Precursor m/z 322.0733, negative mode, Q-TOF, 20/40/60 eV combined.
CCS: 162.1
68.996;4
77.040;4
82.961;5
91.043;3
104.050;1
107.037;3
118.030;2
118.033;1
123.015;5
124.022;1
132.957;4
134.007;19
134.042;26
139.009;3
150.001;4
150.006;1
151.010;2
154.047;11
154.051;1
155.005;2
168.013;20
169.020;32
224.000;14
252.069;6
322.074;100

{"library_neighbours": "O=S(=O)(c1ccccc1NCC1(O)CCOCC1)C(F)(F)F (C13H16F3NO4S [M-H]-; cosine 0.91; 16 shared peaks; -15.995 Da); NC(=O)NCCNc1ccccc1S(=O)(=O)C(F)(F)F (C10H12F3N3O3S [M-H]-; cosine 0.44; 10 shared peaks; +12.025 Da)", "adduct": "[M-H]-", "formula": "C13H16F3NO3S", "fragments": "252.069 C12H14NO3S-; 224.000 C7H5F3NO2S-; 169.020 C7H7NO2S-", "smiles": "O=S(=O)(c1ccccc1NCC1(O)CCCC1)C(F)(F)F", "name": "1-{[(2-trifluoromethanesulfonylphenyl)amino]methyl}cyclopentan-1-ol"}
